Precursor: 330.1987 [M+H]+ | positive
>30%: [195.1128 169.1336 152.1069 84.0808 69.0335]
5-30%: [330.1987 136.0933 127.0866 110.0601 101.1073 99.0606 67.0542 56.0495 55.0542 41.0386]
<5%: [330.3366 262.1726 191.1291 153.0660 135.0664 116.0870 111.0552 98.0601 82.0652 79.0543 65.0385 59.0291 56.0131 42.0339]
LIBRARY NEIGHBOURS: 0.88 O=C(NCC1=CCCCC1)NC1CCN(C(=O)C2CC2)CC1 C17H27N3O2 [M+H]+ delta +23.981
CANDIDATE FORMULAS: C16H25F2N3O2 (-0.2 ppm), C21H28ClN (+1.2 ppm), C13H26F3N3O3 (-3.7 ppm); 12 CHNOPSFCl formulas within 5 ppm
FORMULA: C16H25F2N3O2
FRAGMENTS: 195.1128 C10H15N2O2+, 169.1336 C9H17N2O+, 152.1069 C9H14NO+, 127.0866 C6H11N2O+, 84.0808 C5H10N+, 69.0335 C4H5O+, 67.0542 C5H7+, 55.0542 C4H7+
DIAGNOSTIC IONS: 84.0808 = tetrahydropyridinium (piperidine type)
SMILES: O=C(NC1CCN(C(=O)C2CC2)CC1)NC1CCC(F)(F)CC1
INSTRUMENT: Orbitrap ID-X, MSn scans merged into one pseudo-MS2
COLLISION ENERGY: NCE 15/20/30/40/60 merged
